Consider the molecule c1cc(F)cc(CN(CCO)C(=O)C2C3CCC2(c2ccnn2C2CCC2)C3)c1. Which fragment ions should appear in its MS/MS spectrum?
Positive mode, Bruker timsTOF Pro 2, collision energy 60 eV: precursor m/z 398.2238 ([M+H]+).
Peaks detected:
strong (>30%): 109.045 [C7H6F+] 133.077 [C8H9N2+]
medium (5-30%): 81.045 [C4H5N2+] 106.066 131.062 132.071 145.077 147.092 [C9H11N2+]
